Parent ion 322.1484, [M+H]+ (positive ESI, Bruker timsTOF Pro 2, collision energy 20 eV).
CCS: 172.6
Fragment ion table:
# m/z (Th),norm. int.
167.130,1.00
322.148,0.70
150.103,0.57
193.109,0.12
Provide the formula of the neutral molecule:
C15H17F2N5O
In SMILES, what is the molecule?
n12nc(CC)nc1C(NC(=O)Nc1cccc(F)c1F)CCC2
Chemical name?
1-(2,3-difluorophenyl)-3-{2-ethyl-5H,6H,7H,8H-[1,2,4]triazolo[1,5-a]pyridin-8-yl}urea
